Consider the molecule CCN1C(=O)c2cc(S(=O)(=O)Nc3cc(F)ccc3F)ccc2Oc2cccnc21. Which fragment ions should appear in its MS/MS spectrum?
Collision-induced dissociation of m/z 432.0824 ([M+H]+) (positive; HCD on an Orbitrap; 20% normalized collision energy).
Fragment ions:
strong (>30%): 432.0818
medium (5-30%): 239.0815 240.0895 257.0922 303.0436 321.0538
weak (<5%): 322.0507
